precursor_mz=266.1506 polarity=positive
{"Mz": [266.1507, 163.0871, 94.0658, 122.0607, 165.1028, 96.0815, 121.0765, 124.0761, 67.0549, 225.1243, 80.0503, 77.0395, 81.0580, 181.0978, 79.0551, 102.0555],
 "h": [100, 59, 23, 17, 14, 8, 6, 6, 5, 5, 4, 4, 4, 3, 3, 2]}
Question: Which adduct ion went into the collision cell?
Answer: [M+H]+
Question: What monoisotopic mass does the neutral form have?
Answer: 265.1426
Question: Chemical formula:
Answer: C13H19N3O3
Question: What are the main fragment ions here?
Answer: 165.1028 C9H13N2O+; 163.0871 C9H11N2O+; 121.0765 C7H9N2+
Question: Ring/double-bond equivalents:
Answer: 6
Question: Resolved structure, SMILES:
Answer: CCN(CC(=O)O)C(=O)c1cnc(C)nc1C(C)C
Question: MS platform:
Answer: Bruker timsTOF Pro 2
Question: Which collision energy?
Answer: stepped 20/40/60 eV
Question: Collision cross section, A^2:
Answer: 164.1
